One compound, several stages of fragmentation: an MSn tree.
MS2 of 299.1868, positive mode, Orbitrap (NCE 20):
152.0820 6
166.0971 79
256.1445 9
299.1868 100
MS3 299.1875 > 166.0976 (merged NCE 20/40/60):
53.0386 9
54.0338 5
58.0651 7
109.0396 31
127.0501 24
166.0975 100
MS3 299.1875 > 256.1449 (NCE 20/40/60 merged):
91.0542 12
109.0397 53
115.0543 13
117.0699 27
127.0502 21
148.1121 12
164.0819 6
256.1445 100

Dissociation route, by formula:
C17H23N4O+ -(C9H11N)-> C8H12N3O+
C17H23N4O+ -(C2H5N)-> C15H18N3O+
ADDUCT: [M+H]+
FORMULA: C17H22N4O
SMILES: Cc1cc(C(=O)N2CCN(C)C(Cc3ccccc3)C2)n[nH]1
